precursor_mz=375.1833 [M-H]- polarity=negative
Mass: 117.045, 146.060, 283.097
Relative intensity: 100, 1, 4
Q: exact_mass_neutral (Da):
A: 376.1899
Q: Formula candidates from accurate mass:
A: C13H26FN8O2P (+1.4 ppm), C22H24N4O2 (+1.7 ppm), C19H28ClF3N2 (+3.4 ppm), C19H30F2O3S (+5.9 ppm), C19H34ClO3P (-7.5 ppm); 71 CHNOPSFCl formulas within 10 ppm
Q: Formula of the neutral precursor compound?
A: C22H24N4O2
Q: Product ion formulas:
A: 117.045 C7H5N2-
Q: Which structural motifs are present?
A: amide, lactam, benzene ring, imidazole
Q: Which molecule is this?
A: 3-(1H-1,3-benzodiazol-1-yl)-N-ethyl-N-(2-oxo-1-phenylpyrrolidin-3-yl)propanamide
Q: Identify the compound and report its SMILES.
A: CCN(C(=O)CCn1cnc2ccccc21)C1CCN(c2ccccc2)C1=O
Q: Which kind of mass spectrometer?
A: Bruker timsTOF Pro 2
Q: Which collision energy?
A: 20 eV
Q: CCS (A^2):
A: 190.6
